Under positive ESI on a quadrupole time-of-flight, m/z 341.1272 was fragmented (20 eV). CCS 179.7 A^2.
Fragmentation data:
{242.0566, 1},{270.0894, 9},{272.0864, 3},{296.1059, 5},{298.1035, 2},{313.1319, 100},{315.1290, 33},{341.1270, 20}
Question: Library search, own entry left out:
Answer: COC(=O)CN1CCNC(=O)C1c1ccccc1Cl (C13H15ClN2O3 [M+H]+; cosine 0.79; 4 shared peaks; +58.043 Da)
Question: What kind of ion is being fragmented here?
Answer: [M+H]+
Question: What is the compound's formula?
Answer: C16H21ClN2O4
Question: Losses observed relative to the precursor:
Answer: CO (carbon monoxide) to 313.1319, CH3NO (formamide (or NH3 + CO)) to 296.1059
Question: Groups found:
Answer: carboxylic acid; lactam; tertiary amine; benzene ring; piperazine; aryl chloride
Question: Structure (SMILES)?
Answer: CC(C)C1C(=O)NCCN1CCOc1ccc(C(=O)O)cc1Cl
